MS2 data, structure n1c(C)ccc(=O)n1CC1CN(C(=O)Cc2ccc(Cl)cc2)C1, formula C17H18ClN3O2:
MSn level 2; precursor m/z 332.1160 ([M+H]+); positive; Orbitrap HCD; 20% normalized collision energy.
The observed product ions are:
m/z Abundance
70.065 273
111.055 277
135.092 30
151.086 96
163.086 604
180.113 98
181.097 450
222.068 319
332.116 999
